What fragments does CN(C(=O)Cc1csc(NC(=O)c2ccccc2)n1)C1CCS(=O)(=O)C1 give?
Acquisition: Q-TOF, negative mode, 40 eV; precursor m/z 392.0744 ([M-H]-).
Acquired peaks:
dominant (>30%): 145.0409,217.0442
intermediate (5-30%): 137.0066,243.0233,274.0669
minor (<5%): 300.0822
